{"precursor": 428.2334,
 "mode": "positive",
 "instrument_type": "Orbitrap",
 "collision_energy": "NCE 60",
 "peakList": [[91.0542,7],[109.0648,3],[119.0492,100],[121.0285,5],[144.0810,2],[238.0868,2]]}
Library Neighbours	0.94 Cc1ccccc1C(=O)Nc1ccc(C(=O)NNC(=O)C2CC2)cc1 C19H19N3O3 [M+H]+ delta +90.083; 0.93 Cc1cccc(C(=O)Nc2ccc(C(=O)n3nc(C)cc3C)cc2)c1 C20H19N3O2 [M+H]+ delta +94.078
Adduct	[M+H]+
Candidate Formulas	C27H29N3O2 (+0.3 ppm), C16H34FN5O5S (-0.8 ppm), C20H29N9S (-1.3 ppm), C17H27F2N9O2 (+1.3 ppm), C21H40Cl2FNS (+4.4 ppm); 45 CHNOPSFCl formulas within 5 ppm
Formula	C27H29N3O2
Fragments	119.0492 C8H7O+, 91.0542 C7H7+
Diagnostic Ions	91.0542 = benzyl/tropylium
Class	Anilides
Smiles	Cc1ccccc1C(=O)Nc1ccc(C(=O)N2CCCC(N(C)C)c3ccccc32)cc1
Name	Mozavaptan
